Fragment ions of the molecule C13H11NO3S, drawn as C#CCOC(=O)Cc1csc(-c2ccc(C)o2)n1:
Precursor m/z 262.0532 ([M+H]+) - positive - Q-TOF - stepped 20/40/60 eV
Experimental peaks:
(70.9948) 13.1
(108.0446) 14.4
(136.0219) 3.9
(178.0327) 100.0
(262.0536) 13.4
